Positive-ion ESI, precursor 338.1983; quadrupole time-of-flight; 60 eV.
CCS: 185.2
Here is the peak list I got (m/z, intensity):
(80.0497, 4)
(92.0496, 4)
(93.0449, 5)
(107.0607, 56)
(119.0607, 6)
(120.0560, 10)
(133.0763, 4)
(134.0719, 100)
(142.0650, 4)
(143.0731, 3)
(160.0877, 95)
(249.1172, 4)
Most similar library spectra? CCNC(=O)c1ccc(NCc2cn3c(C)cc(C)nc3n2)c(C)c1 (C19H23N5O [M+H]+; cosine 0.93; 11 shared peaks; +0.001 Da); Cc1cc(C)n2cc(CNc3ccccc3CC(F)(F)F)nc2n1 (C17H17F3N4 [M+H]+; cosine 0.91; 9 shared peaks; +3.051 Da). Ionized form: [M+H]+. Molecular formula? C19H23N5O. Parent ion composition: C19H24N5O+. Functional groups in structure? amide, aniline nitrogen, benzene ring, imidazole, pyrimidine. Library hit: 4-[({5,7-dimethylimidazo[1,2-a]pyrimidin-2-yl}methyl)amino]-N,N,2-trimethylbenzamide. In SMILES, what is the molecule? c1cc(C(=O)N(C)C)c(C)cc1NCc1cn2c(C)cc(C)nc2n1.
